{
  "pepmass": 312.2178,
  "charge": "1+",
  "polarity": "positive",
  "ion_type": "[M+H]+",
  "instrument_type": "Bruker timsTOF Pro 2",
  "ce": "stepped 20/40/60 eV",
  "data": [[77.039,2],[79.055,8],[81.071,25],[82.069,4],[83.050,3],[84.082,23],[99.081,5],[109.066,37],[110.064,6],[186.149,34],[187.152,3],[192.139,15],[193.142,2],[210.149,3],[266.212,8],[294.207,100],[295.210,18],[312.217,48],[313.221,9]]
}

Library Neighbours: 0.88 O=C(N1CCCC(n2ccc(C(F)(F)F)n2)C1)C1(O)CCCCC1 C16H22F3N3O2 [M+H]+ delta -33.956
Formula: C17H29NO4
Precursor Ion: C17H30NO4+
Groups: amide; alcohol; piperidine
Smiles: O=C(N1CCC(OCC2CCOC2)CC1)C1(O)CCCCC1
